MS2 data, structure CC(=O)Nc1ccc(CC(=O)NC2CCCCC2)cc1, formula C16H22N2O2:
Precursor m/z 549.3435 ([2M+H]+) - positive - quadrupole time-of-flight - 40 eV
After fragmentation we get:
m=275.176;h=100 (C16H23N2O2+)
m=176.070;h=24 (C10H10NO2+)
m=193.097;h=12 (C10H13N2O2+)
m=148.076;h=11 (C9H10NO+)
m=100.110;h=3 (C6H14N+)
m=193.102;h=2
